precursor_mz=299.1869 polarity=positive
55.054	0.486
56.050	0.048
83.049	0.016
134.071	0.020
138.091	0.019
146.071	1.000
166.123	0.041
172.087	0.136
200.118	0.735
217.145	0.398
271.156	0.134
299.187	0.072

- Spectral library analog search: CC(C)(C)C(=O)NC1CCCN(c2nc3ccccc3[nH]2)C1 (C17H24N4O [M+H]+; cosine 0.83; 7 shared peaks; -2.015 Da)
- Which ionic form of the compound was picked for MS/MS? [M+H]+
- Anyone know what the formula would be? C17H22N4O
- Main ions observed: 217.145 C12H17N4+; 200.118 C12H14N3+; 172.087 C10H10N3+; 146.071 C8H8N3+; 55.054 C4H7+
- Structure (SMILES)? c12ccccc1[nH]c(N1CCC(NC(=O)C3CCC3)CC1)n2
- Instrument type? Orbitrap ID-X
- Energy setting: NCE 45%
